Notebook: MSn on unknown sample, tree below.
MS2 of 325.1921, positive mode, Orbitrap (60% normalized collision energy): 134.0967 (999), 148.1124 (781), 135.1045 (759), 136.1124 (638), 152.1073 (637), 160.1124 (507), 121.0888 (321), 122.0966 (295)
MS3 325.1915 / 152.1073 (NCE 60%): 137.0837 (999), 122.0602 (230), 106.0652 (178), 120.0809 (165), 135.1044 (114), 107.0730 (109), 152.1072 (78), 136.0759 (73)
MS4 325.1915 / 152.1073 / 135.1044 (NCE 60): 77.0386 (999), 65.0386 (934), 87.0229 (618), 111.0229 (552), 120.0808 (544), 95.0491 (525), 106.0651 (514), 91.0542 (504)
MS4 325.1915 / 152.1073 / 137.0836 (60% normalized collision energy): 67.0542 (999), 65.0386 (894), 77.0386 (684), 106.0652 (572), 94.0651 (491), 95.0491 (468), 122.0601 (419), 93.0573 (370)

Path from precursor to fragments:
C20H25N2O2+, minus C11H11NO gives C9H14NO+, minus HO gives C9H13N+
C20H25N2O2+, minus C11H11NO gives C9H14NO+, minus CH3 gives C8H11NO+
Which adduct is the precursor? [M]+. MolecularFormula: C20H25N2O2+. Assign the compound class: Alkaloids and derivatives > Macroline alkaloids. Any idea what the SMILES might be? CC=C1C[N+]2(C)C3CC1C(CO)C2Cc1c3[nH]c2ccc(O)cc12. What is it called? Spegatrine.
